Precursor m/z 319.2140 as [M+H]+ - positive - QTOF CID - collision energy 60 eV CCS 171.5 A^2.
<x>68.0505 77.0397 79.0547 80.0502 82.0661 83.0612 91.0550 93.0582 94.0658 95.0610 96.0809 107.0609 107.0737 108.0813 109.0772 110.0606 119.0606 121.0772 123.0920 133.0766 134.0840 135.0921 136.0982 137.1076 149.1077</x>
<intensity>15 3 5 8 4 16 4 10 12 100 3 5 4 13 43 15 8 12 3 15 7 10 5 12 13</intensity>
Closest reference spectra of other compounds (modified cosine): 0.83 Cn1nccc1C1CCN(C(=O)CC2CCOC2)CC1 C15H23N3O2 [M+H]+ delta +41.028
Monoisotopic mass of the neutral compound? 318.2056
Candidate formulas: C10H26N10S (+1.5 ppm), C17H26N4O2 (+3.6 ppm), C12H24F2N8 (-7.8 ppm), C10H23FN10O (+8.5 ppm), C14H27F5N2 (-8.5 ppm); 14 CHNOPSFCl formulas within 10 ppm
Formula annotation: C17H26N4O2
Present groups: secondary amine; pyrazole
Proposed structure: Cc1noc(C)c1CNC(C)c1cc(C2CCOCC2)nn1C
